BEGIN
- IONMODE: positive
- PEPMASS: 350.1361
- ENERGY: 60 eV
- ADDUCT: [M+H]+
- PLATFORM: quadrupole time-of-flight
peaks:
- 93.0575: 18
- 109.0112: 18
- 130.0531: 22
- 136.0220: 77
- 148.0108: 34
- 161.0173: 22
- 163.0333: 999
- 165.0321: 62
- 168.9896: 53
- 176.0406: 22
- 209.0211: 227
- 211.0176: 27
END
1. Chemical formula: C17H23N3OS2
2. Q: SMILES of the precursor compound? Cc1sc2ncnc(SCC(=O)N(C)C3CCCCC3)c2c1C
3. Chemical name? N-cyclohexyl-2-({5,6-dimethylthieno[2,3-d]pyrimidin-4-yl}sulfanyl)-N-methylacetamide
